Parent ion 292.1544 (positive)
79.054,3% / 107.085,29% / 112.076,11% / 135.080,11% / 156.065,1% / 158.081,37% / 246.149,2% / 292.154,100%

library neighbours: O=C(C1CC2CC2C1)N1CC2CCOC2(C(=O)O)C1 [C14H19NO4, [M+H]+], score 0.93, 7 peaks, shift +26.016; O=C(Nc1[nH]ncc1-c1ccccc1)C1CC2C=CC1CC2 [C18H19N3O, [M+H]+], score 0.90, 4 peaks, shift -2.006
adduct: [M+H]+
neutral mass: 291.1471
formula: C16H21NO4
precursor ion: C16H22NO4+
fragments: 158.081 C7H12NO3+, 112.076 C6H10NO+, 107.085 C8H11+
smiles: O=C(O)C1CC2OCCC2N1C(=O)C1CC2C=CC1CC2
instrument: Orbitrap ID-X
collision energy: NCE 20%
